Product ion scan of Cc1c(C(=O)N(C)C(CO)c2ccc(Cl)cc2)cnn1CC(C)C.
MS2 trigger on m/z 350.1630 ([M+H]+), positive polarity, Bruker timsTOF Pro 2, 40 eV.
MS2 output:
MAJOR (>30%): 109.0397 [C5H5N2O+] 137.0155 [C8H6Cl+] 165.1024 [C9H13N2O+] | MODERATE (5-30%): 83.0602 [C4H7N2+] 91.0542 [C7H7+] 102.0465 [C8H6+] 113.0153 [C6H6Cl+] 119.0496 [C8H7O+] 139.1234 [C8H15N2+] 140.0821 [C6H10N3O+] 155.0259 [C8H8ClO+] 196.1445 [C10H18N3O+] 294.1016 [C14H17ClN3O2+] | MINOR (<5%): 82.0281 [C4H4NO+] 101.0378 [C8H5+] 168.0585 [C9H11ClN+] 178.1344 [C10H16N3+]
